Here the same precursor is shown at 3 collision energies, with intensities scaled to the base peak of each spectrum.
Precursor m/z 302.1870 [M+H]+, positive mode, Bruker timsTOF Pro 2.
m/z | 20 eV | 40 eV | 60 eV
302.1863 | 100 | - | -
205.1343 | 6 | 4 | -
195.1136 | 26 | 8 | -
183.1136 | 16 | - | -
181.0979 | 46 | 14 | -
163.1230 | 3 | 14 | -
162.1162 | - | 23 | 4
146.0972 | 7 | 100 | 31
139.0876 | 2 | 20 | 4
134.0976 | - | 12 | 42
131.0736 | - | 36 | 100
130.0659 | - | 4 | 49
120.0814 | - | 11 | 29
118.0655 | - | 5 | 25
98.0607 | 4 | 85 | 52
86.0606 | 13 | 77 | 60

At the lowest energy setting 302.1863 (C17H24N3O2+) is the base peak; at the highest, 131.0736 (C9H9N+) is.
1. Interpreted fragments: 195.1136 C10H15N2O2+; 183.1136 C9H15N2O2+; 181.0979 C9H13N2O2+; 163.1230 C10H15N2+; 162.1162 C10H14N2+; 146.0972 C10H12N+; 139.0876 C7H11N2O+; 134.0976 C9H12N+
2. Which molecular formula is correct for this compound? C17H23N3O2
3. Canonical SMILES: CN1CCN(C(=O)CC2CCCC(=O)N2)Cc2ccccc21
4. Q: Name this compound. 6-[2-(1-methyl-2,3,4,5-tetrahydro-1H-1,4-benzodiazepin-4-yl)-2-oxoethyl]piperidin-2-one
